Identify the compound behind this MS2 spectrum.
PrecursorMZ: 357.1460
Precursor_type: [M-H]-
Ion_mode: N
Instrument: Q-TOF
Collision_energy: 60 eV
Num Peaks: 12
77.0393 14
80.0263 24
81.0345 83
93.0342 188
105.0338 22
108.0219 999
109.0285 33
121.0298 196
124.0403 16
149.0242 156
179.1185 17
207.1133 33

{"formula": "C19H22N2O5", "smiles": "Cc1occc1C(=O)NC1CCN(C(=O)COc2ccccc2O)CC1", "name": "N-{1-[2-(2-hydroxyphenoxy)acetyl]piperidin-4-yl}-2-methylfuran-3-carboxamide"}
